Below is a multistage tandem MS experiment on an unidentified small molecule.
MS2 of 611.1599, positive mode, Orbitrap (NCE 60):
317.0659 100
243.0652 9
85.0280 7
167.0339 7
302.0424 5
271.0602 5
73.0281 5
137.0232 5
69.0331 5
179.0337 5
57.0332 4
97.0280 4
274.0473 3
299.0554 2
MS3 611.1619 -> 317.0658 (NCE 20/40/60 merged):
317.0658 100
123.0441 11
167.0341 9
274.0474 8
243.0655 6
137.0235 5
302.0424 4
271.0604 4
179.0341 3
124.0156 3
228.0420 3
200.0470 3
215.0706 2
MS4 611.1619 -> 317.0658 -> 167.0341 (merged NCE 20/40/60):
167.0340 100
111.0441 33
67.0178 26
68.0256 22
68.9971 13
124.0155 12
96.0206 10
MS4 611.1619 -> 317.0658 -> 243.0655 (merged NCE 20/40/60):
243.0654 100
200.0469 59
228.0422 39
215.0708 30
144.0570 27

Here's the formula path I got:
C27H31O16+ -(C11H18O9)-> C16H13O7+ -(C8H6O3)-> C8H7O4+
C27H31O16+ -(C11H18O9)-> C16H13O7+ -(C2H2O3)-> C14H11O4+
ADDUCT: [M+H]+
FORMULA: C27H30O16
CLASS: Flavonoids / Flavonoid glycosides
SMILES: COc1cc(O)c2c(=O)c(OC3OC(CO)C(O)C(O)C3OC3OCC(O)C(O)C3O)c(-c3ccc(O)c(O)c3)oc2c1
